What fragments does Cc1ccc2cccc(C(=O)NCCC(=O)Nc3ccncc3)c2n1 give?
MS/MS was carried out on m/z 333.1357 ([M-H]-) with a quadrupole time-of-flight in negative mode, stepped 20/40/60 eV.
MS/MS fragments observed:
Peak m/z:
93.0460; 147.0561; 185.0724; 333.1361
I(rel):
100; 29; 17; 63
label:
C5H5N2-; C8H7N2O-; C11H9N2O-; C19H17N4O2-
